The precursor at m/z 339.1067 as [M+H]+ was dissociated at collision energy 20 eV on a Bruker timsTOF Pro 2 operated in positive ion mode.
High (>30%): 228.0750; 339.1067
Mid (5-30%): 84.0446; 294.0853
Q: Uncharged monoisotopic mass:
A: 338.0991
Q: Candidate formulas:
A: C17H17ClF2N2O (-1.0 ppm), C15H13F3N4O2 (+1.1 ppm), C12H20ClFN4O2S (+4.4 ppm), C11H21F3O6S (-4.9 ppm), C16H22Cl2F2O (-6.4 ppm); 88 CHNOPSFCl formulas within 10 ppm
Q: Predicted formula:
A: C15H13F3N4O2
Q: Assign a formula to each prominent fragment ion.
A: 294.0853 C14H11F3N3O+, 228.0750 C10H9F3N3+, 84.0446 C4H6NO+
Q: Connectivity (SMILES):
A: O=C1CCC(C(=O)Nc2ccn(-c3cccc(C(F)(F)F)c3)n2)N1
Q: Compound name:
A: (2R)-5-oxo-N-{1-[3-(trifluoromethyl)phenyl]-1H-pyrazol-3-yl}pyrrolidine-2-carboxamide
